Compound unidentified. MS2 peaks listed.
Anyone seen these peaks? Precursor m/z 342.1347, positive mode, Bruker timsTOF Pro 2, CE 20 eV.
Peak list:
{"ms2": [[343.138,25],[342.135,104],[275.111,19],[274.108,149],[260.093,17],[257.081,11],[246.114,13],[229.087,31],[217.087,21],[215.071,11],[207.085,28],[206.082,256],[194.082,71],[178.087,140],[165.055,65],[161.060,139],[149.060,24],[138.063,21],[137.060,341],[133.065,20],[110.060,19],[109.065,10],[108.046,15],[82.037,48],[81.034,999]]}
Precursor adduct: [M+H]+
What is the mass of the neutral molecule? 341.1263
Formula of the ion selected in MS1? C19H20NO5+
Main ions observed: 274.108 C15H16NO4+; 206.082 C11H12NO3+; 194.082 C10H12NO3+; 178.087 C10H12NO2+; 165.055 C9H9O3+; 161.060 C10H9O2+; 137.060 C8H9O2+; 81.034 C5H5O+
What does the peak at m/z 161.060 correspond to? C10H9O2+
Which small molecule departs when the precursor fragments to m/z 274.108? C4H4O
Top-ranked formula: C19H19NO5
What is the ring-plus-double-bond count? 11
Which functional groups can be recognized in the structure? amide, methoxy, benzene ring, furan
Structure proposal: COc1ccc(OCC(=O)N(Cc2ccco2)Cc2ccco2)cc1
